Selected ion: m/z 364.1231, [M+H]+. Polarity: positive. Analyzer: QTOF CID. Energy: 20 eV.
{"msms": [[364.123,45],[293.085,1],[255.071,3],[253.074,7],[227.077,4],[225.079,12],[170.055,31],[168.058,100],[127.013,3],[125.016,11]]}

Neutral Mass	363.1150
Candidate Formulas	C18H19ClFN3O2 (+2.3 ppm), C11H15F6N5O2 (+7.8 ppm), C8H14F5N9O2 (-8.9 ppm); 94 CHNOPSFCl formulas within 10 ppm
Formula	C18H19ClFN3O2
Smiles	CN(CC(=O)NCC(=O)Nc1ccc(F)cc1)Cc1ccccc1Cl
